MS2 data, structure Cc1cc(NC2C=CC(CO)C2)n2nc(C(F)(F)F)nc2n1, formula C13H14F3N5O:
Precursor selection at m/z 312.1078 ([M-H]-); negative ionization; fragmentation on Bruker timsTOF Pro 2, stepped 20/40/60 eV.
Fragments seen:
(312.109) 100
(216.051) 65
(151.024) 22
(215.043) 21
(188.032) 11
(119.036) 8
(175.023) 5
(214.035) 3
(200.019) 3
CCS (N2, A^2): 168.2
